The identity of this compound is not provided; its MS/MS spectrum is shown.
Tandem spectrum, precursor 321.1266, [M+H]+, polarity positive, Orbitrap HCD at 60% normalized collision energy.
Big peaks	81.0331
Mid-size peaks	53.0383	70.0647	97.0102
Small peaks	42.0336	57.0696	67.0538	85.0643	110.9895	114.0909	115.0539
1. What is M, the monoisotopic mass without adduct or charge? 320.1195
2. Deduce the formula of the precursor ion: C16H21N2O3S+
3. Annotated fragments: 97.0102 C5H5S+; 81.0331 C5H5O+; 70.0647 C4H8N+; 53.0383 C4H5+
4. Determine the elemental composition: C16H20N2O3S
5. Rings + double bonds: 8
6. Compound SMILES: O=C(NCc1cccs1)N(Cc1ccco1)C1CCOCC1
